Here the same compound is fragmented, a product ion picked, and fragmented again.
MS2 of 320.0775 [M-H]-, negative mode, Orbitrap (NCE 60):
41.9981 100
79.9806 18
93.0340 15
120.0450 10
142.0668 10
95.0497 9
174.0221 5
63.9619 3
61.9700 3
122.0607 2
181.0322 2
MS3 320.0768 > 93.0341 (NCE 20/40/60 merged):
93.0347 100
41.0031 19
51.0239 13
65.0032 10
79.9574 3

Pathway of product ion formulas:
C13H16F2NO4S- -(C7H11F2NO3S)-> C6H5O-
{"formula": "C13H17F2NO4S", "smiles": "O=S(=O)(NC(=O)C1CCCC(F)(F)C1)c1cc(C)oc1C"}
